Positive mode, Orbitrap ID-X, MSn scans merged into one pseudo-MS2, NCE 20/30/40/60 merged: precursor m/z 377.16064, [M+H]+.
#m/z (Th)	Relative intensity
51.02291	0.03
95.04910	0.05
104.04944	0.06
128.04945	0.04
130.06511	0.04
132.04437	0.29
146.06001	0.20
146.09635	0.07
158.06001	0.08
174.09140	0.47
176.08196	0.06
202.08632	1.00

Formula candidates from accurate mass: C21H20N4O3 (-0.5 ppm), C16H21ClN8O (+1.8 ppm), C10H23ClF2N8O3 (-4.3 ppm); 52 CHNOPSFCl formulas within 5 ppm
Proposed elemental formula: C21H20N4O3
Write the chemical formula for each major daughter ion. 202.08632 C12H12NO2+; 174.09140 C11H12NO+; 132.04437 C8H6NO+
Write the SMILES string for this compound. [nH]1[nH]c(-c2ccccc2)c(NC(=O)CCC2Cc3ccccc3NC2=O)c1=O
